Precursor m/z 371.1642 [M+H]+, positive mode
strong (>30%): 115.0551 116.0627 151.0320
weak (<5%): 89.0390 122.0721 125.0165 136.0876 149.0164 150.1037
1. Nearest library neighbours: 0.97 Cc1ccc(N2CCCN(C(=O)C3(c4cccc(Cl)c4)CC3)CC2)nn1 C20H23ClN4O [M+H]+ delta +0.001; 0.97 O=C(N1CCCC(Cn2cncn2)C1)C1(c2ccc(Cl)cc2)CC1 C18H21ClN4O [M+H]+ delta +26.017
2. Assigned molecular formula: C20H23ClN4O
3. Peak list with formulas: 151.0320 C9H8Cl+; 116.0627 C9H8+; 115.0551 C9H7+
4. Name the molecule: 1-[1-(4-chlorophenyl)cyclopropanecarbonyl]-4-(6-methylpyridazin-3-yl)-1,4-diazepane
5. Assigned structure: Cc1ccc(N2CCCN(C(=O)C3(c4ccc(Cl)cc4)CC3)CC2)nn1
6. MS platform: Bruker timsTOF Pro 2
7. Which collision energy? 60 eV
8. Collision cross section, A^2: 176.9
